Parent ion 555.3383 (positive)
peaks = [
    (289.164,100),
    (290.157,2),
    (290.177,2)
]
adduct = [2M+Na]+
formula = C13H22N4O2
fragments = 289.164 C13H22N4NaO2+
instrument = Bruker timsTOF Pro 2
collision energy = 40 eV
ccs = 241.5
